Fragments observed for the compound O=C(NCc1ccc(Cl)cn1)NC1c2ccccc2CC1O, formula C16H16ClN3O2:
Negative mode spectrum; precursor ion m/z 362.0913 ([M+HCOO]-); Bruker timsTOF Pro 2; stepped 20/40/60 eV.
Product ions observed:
low abundance:
146.0609 [C9H8NO-] 174.0566 [C10H8NO2-]
less abundant:
148.0769 [C9H10NO-] 288.0901 [C15H15ClN3O-]
abundant:
130.0664 [C9H8N-] 167.0020 [C7H4ClN2O-] 298.0753 [C16H13ClN3O-] 316.0861 [C16H15ClN3O2-]
CCS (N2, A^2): 186.2
